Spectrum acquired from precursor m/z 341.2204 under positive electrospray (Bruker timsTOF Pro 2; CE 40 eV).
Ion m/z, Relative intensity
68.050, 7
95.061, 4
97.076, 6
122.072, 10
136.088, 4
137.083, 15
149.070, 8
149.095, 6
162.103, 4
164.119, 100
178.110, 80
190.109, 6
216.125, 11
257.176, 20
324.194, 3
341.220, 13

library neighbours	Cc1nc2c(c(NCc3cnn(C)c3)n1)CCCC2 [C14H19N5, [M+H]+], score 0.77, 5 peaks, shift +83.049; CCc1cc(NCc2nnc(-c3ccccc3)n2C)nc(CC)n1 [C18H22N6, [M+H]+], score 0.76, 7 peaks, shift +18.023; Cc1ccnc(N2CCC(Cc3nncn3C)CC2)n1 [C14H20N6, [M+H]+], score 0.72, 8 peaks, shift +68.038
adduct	[M+H]+
neutral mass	340.2124
candidate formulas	C14H33FN4S2 (+0.2 ppm), C17H24N8 (+2.1 ppm), C16H29ClN6 (-3.2 ppm); 25 CHNOPSFCl formulas within 10 ppm
formula	C17H24N8
precursor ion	C17H25N8+
fragments	178.110 C8H12N5+; 164.119 C9H14N3+; 137.083 C6H9N4+
smiles	CCCc1cc(NC2CCc3nc(C(C)C)nn3C2)n2ncnc2n1
